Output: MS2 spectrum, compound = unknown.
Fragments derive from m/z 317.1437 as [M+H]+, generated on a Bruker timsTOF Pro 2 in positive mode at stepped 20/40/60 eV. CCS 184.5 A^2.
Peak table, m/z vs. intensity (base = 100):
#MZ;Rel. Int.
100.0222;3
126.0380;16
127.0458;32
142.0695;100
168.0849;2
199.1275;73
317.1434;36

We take [M+H]+, so the intact neutral weighs 317.1437 - 1.0073 = 316.1364 Da.
formula_candidates=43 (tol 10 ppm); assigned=C16H20N4OS; error=+2.0 ppm; rdbe=9
Formulas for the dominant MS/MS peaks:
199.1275 C10H19N2S+, loss of C6H2N2O
142.0695 C7H12NS+, loss of C9H9N3O
127.0458 C6H9NS+, loss of C10H12N3O
126.0380 C6H8NS+, loss of C10H13N3O
Fragment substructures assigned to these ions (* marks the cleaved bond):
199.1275 *N(C)C(C)c1sc(C(C)C)nc1C
142.0695 *c1sc(C(C)C)nc1C
Confirmed: Cc1nc(C(C)C)sc1C(C)N(C)C(=O)c1cc(C#N)c[nH]1 (C16H20N4OS).
